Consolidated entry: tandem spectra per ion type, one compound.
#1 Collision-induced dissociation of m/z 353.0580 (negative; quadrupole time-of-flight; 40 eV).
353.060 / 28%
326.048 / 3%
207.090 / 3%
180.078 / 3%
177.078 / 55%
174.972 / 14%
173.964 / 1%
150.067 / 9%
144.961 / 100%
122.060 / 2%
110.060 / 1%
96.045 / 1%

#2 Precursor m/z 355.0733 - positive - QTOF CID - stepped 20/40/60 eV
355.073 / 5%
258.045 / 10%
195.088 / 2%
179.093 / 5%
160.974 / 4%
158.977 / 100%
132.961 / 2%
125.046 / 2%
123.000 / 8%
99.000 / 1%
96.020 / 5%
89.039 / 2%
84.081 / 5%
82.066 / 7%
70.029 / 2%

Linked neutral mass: 354.0653 from 353.0580 as [M-H]-, 354.0660 from 355.0733 as [M+H]+
FORMULA: C15H16Cl2N4O2
FRAGMENTS: from the [M-H]- precursor, 326.048 C14H14Cl2N3O2-; 177.078 C8H9N4O-; 174.972 C7H5Cl2O-; 150.067 C7H8N3O-; 144.961 C6H3Cl2-
NAME: 4-[(3,4-dichlorophenyl)methoxy]-1-(1H-1,2,3-triazole-4-carbonyl)piperidine
SMILES: O=C(c1c[nH]nn1)N1CCC(OCc2ccc(Cl)c(Cl)c2)CC1
